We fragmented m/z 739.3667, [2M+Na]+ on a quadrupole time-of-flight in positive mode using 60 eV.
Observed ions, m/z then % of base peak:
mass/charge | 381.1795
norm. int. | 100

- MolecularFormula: C20H26N2O4
- State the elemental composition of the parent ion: C40H52N4NaO8+
